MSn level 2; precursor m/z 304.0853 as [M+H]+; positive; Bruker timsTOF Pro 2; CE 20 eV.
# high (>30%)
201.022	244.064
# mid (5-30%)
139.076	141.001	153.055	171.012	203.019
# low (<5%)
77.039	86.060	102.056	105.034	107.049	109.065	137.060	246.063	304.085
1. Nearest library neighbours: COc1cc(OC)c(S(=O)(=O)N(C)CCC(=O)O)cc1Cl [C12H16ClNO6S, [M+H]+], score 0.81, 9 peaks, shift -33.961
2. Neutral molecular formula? C12H17NO6S
3. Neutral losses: C2H4O2 (acetic acid) to 244.064
4. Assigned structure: COc1cccc(OC)c1S(=O)(=O)N(C)CCC(=O)O
5. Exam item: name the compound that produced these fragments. 3-(N-methyl-2,6-dimethoxybenzenesulfonamido)propanoic acid
